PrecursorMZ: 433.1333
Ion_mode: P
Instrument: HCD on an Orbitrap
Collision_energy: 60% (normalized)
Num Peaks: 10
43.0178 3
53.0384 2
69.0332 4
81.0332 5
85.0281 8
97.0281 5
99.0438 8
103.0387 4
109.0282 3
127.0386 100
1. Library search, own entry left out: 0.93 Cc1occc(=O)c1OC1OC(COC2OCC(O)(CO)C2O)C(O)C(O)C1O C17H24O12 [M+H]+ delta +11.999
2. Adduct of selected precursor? [M+H]+
3. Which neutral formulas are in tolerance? C18H24O12 (-1.7 ppm), C21H25N2O4PS (-2.9 ppm), C20H18F2N4O5 (+3.5 ppm); 126 CHNOPSFCl formulas within 5 ppm
4. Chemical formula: C18H24O12
5. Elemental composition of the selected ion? C18H25O12+
6. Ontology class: Lipids and lipid-like molecules > Saccharolipids
7. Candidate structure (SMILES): Cc1occc(=O)c1OC1OC(COC(=O)CC(C)(O)CC(=O)O)C(O)C(O)C1O
8. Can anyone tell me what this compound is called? Licoagroside B
